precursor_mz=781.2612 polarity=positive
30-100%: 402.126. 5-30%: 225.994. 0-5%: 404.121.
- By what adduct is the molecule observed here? [2M+Na]+
- Which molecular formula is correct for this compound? C21H21N3O2S
- What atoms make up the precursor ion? C42H42N6NaO4S2+
- Fragment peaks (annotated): 225.994 C10H5NNaO2S+
- Molecular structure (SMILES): Cc1cccc(N2CCN(C(=O)c3ccc(-c4cccs4)[nH]c3=O)CC2)c1
- State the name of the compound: 3-[4-(3-methylphenyl)piperazine-1-carbonyl]-6-(thiophen-2-yl)-1,2-dihydropyridin-2-one
- Which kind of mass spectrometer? Bruker timsTOF Pro 2
- Energy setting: 40 eV
- CCS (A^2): 284.4
